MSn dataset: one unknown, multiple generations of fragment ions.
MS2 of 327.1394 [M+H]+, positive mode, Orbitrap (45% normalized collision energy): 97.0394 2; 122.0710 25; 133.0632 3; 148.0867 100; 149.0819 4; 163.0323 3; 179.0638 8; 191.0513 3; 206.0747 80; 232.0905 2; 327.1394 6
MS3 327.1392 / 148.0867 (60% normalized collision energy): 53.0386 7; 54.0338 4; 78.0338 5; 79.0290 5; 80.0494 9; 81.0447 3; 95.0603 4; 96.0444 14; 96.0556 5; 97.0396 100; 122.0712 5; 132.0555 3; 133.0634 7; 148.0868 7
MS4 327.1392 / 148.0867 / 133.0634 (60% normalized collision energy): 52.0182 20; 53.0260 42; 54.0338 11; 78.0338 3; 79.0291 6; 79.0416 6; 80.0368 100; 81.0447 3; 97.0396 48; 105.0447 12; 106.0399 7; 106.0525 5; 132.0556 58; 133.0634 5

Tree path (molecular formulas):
C16H19N6S+, minus C8H9N3S gives C8H10N3+, minus CH3 gives C7H7N3+
Based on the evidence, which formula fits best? C16H18N6S
Suggested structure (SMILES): N1(c2nc(CC)nc3sccc23)CCN(c2ncccn2)CC1
